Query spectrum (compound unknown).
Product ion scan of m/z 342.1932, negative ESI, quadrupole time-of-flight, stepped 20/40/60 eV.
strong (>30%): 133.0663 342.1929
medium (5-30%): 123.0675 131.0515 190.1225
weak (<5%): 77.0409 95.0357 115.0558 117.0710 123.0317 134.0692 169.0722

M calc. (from [M-H]-): 342.1932 + 1.0073 = 343.2005 Da
27 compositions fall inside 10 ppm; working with C18H25N5O2 (-1.0 ppm; RDBE 9).
Candidate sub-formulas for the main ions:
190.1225 C12H16NO-, loss of C6H8N4O
133.0663 C9H9O-, loss of C9H15N5O
131.0515 C9H7O-, loss of C9H17N5O
123.0675 C5H7N4-, loss of C13H17NO2
Cleaved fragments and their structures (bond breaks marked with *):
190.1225 *N1CCOC(CCc2ccccc2)C1
133.0663 *OC(*)CCc1ccccc1
131.0515 *OC(*)CCc1ccccc1
123.0675 *NCc1nncn1CC
So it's CCn1cnnc1CNC(=O)N1CCOC(CCc2ccccc2)C1, which fits C18H25N5O2.
